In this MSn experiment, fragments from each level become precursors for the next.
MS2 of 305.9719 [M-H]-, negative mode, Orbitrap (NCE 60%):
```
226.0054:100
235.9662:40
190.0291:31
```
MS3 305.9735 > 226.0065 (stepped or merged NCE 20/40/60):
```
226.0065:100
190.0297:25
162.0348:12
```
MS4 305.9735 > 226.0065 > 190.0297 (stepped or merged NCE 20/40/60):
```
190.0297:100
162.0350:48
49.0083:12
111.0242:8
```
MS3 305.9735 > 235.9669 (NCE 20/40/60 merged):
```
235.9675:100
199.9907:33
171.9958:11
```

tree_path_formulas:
C14H6Cl2NO3- -(CHClO2)-> C13H5ClNO- -(ClH)-> C13H4NO-
{"formula": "C14H7Cl2NO3", "name": "4-(5,7-dichloro-1,3-benzoxazol-2-yl)benzoic acid", "smiles": "O=C(O)c1ccc(-c2nc3cc(Cl)cc(Cl)c3o2)cc1"}
